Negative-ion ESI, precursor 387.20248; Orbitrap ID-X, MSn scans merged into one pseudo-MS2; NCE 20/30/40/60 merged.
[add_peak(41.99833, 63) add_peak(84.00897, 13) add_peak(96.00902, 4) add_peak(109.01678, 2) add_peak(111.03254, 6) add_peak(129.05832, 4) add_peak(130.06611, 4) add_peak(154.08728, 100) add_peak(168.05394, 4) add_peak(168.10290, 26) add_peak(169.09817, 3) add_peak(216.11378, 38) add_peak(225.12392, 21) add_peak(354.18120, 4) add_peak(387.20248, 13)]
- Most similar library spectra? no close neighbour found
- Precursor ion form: [M-H]-
- Assigned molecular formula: C20H28N4O4
- Predicted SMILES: c1[nH]c2ccccc2c1CC(NC(=O)C(CC(=O)NO)CC(C)C)C(=O)NC
- Compound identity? Ilomastat
